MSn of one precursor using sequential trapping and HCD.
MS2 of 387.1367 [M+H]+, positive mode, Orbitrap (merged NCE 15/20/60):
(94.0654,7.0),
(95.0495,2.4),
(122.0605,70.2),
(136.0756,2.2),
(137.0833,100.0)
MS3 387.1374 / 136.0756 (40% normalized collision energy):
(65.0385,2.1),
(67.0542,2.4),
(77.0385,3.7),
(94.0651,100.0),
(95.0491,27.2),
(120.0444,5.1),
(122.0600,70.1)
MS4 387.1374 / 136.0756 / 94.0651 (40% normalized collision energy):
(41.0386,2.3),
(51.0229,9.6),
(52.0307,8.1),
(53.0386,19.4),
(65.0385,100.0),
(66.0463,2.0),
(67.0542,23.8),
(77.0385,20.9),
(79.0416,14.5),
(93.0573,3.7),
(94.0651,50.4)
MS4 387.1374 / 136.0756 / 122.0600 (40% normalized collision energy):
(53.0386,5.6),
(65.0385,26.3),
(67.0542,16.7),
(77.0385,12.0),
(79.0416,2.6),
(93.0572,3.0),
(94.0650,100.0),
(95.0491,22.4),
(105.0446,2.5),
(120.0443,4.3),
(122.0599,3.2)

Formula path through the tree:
C20H23N2O4S+, minus C12H13NO3S gives C8H10NO+, minus C2H2O gives C6H8N+
C20H23N2O4S+, minus C12H13NO3S gives C8H10NO+, minus CH2 gives C7H8NO+
{"formula": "C20H22N2O4S", "smiles": "COc1ccccc1N(C)S(=O)(=O)c1ccc2c(c1)N(C(=O)C1CC1)CC2"}
